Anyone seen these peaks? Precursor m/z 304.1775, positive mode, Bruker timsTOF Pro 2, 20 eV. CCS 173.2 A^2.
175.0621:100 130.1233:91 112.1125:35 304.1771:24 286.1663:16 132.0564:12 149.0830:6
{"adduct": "[M+H]+", "formula": "C15H21N5O2", "fragments": "175.0621 C8H7N4O+, 130.1233 C7H16NO+, 112.1125 C7H14N+", "smiles": "CC(C)(O)C1CCCN1C(=O)NCc1nnc2ccccn12", "name": "2-(2-hydroxypropan-2-yl)-N-({[1,2,4]triazolo[4,3-a]pyridin-3-yl}methyl)pyrrolidine-1-carboxamide"}
